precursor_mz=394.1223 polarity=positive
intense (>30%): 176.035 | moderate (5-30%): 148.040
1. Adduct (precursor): [M+H]+
2. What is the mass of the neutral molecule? 393.1147
3. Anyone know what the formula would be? C21H19N3O3S
4. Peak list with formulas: 176.035 C9H6NO3+, 148.040 C8H6NO2+
5. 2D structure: N1(C(=O)c2ccc3c(c2)NC(=O)CO3)CCC(c2nc3ccccc3s2)CC1
6. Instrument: Bruker timsTOF Pro 2
7. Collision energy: 40 eV
8. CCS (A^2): 194.3
